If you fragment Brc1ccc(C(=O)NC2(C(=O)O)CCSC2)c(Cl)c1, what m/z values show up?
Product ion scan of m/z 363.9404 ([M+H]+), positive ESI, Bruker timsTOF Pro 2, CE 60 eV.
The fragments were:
108.982=122(C6H2Cl+) 111.990=214 152.933=143(C6H2Br+) 188.908=415(C6H3BrCl+) 188.913=630 190.909=999 216.899=176 216.905=360(C7H3BrClO+)
216.912=329 218.905=673
Ion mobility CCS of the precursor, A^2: 166.3
